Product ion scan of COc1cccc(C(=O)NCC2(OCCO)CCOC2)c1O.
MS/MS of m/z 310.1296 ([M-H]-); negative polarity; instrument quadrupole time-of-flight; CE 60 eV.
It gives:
<peaks>
234.077 / 54 "C12H12NO4-"
232.064 / 7
206.082 / 9 "C11H12NO3-"
204.068 / 35 "C11H10NO3-"
189.042 / 7
188.070 / 8 "C11H10NO2-"
177.055 / 28 "C10H9O3-"
161.061 / 20
152.035 / 10 "C7H6NO3-"
143.050 / 14
136.017 / 20
134.024 / 22 "C7H4NO2-"
109.030 / 100 "C6H5O2-"
108.023 / 92 "C6H4O2-"
96.046 / 11 "C5H6NO-"
91.020 / 20 "C6H3O-"
</peaks>
Ion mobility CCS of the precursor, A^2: 170.7
